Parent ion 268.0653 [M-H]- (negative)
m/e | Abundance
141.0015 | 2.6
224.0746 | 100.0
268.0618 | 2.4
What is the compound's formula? C12H15NO4S
Write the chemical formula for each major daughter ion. 224.0746 C11H14NO2S-
Please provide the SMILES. O=S(=O)(c1ccccc1)N1CCCC(C(=O)O)C1
Which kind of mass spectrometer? Bruker timsTOF Pro 2
CE: 20 eV
CCS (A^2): 168.2
